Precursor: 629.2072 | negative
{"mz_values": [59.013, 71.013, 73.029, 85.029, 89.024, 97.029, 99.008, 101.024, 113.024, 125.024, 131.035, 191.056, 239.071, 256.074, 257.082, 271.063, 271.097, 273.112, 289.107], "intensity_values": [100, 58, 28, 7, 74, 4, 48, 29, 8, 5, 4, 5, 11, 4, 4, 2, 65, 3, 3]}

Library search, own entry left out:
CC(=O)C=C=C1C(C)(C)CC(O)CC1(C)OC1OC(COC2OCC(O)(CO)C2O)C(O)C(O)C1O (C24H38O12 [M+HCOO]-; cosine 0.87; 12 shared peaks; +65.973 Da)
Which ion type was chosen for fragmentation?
[M+HCOO]-
Formula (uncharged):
C27H36O14
How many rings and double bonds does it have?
10
What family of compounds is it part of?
Organoheterocyclic compounds / Benzopyrans
Compound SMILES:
COc1c2c(cc3oc(C)cc(=O)c13)OC(C(C)(C)OC1OC(COC3OCC(O)(CO)C3O)C(O)C(O)C1O)C2
MS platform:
Orbitrap ID-X
Which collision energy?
NCE 60%
